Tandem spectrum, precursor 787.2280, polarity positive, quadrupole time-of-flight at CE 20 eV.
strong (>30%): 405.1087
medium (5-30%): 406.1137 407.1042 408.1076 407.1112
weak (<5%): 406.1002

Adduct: [2M+Na]+
Formula: C20H19ClN4O2
